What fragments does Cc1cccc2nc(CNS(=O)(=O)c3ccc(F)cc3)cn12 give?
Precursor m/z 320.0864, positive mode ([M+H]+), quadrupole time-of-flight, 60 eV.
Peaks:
90.0340|8  92.0495|51  117.0450|41[C7H5N2+]  118.0575|9  119.0608|95[C7H7N2+]  133.0763|9[C8H9N2+]  145.0766|100  160.0878|7
